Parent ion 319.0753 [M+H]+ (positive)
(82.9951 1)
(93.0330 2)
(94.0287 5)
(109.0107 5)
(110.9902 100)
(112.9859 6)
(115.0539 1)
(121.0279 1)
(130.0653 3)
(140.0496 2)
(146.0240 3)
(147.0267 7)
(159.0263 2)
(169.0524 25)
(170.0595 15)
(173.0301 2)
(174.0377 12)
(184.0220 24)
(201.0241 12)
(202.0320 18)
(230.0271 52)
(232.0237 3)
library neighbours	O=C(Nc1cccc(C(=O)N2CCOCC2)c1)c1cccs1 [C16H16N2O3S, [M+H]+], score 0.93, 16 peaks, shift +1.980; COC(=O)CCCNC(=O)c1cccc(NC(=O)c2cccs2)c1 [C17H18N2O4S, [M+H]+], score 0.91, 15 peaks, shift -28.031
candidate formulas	C15H14N2O4S (+1.9 ppm), C12H12F6O3 (-3.3 ppm), C10H18ClF2N2O3P (-9.9 ppm); 78 CHNOPSFCl formulas within 10 ppm
formula	C15H14N2O4S
rdbe	10
smiles	COC(=O)CNC(=O)c1cccc(NC(=O)c2cccs2)c1
instrument	Bruker timsTOF Pro 2
collision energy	40 eV
ccs	177.4
